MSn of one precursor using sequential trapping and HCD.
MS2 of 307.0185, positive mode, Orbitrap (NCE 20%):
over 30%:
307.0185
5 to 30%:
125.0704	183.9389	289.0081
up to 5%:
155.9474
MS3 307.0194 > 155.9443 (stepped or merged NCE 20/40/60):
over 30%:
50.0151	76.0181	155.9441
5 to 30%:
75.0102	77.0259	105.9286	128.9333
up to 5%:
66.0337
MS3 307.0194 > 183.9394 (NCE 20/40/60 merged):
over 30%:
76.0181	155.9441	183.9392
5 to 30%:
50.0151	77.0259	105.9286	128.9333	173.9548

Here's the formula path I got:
C12H12BrN4O+ -(C7H9N3O)-> C5H3BrN+
C12H12BrN4O+ -(C6H9N3)-> C6H3BrNO+
Question: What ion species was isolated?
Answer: [M+H]+
Question: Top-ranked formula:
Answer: C12H11BrN4O
Question: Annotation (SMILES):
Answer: Cc1cc(C)nc(NC(=O)c2cncc(Br)c2)n1
